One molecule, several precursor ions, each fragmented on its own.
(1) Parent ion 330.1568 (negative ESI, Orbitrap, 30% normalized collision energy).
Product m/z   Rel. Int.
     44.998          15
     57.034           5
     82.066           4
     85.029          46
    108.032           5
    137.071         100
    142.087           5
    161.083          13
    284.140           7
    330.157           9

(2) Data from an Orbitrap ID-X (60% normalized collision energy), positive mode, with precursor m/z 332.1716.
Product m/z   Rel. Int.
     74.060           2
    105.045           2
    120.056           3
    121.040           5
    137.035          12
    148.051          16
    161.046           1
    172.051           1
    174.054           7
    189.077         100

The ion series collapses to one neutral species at 331.1641 from 330.1568 as [M-H]-, 331.1643 from 332.1716 as [M+H]+.
Determine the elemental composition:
C16H21N5O3
Product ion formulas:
from the [M-H]- precursor, 161.083 C8H9N4-, 142.087 C7H12NO2-, 137.071 C7H9N2O-, 85.029 C4H5O2-, 57.034 C3H5O-
Elucidated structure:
Cc1nn(C)c2ncc(NC(=O)N3CCOC4(CCOC4)C3)cc12
